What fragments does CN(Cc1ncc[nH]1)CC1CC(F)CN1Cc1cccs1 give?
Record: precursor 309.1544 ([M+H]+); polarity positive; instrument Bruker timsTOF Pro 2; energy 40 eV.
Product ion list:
S (>30%): [97.0110]
M (5-30%): [99.0074 198.0751]
W (<5%): [102.0715 154.0690]
